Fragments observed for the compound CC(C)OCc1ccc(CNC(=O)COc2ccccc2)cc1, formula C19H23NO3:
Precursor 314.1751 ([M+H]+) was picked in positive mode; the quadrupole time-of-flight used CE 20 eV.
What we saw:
93.072(12) <C7H9+>; 105.072(11) <C8H9+>; 119.073(8) <C8H9N+>; 121.067(100) <C8H9O+>; 161.084(18) <C10H11NO+>; 163.110(39); 254.120(88) <C16H16NO2+>; 314.178(6) <C19H24NO3+>
CCS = 183.9
